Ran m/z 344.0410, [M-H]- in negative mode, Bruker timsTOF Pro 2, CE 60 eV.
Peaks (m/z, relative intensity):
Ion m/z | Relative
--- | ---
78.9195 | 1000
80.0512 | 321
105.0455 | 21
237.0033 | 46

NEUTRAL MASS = 345.0477
FORMULA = C16H16BrN3O
GROUPS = amide, benzene ring, indole, aryl bromide
SMILES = Cc1[nH]ccc1C(=O)NCCc1c[nH]c2ccc(Br)cc12
